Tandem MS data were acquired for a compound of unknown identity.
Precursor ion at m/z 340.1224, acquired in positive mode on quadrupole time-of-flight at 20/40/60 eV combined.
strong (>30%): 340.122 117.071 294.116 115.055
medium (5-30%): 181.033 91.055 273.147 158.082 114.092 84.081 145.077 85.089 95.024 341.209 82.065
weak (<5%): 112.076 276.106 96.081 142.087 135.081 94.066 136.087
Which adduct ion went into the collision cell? [M+H]+. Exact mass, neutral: 339.1140. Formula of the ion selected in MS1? C16H22NO5S+. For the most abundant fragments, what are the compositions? 294.116 C15H20NO3S+; 117.071 C9H9+; 115.055 C9H7+. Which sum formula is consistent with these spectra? C16H21NO5S. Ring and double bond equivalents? 7. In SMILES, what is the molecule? c1cc2c(cc1S(=O)(=O)N1CCC(C(O)C(=O)O)CC1)CCC2.
